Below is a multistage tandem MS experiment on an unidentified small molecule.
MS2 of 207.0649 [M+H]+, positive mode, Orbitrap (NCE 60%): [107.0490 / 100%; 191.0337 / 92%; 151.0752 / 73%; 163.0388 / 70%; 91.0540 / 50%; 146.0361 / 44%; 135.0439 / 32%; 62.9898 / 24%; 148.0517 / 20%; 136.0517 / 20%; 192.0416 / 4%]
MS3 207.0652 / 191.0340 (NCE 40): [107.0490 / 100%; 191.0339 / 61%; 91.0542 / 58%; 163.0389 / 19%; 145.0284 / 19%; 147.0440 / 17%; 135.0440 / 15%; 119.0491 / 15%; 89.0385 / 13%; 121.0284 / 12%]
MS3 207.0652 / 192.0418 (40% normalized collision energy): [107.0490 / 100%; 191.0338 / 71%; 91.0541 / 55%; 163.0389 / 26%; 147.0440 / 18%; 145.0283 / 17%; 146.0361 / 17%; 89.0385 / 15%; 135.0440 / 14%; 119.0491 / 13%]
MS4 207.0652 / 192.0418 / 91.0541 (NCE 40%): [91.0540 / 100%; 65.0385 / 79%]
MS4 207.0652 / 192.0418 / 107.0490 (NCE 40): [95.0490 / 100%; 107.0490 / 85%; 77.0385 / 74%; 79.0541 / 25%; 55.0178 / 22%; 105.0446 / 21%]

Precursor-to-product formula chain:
C11H11O4+, minus CH4 gives C10H7O4+
C11H11O4+, minus CH3 gives C10H8O4+
{"formula": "C11H10O4", "smiles": "COc1cc2ccc(=O)oc2cc1OC", "name": "Scoparone"}
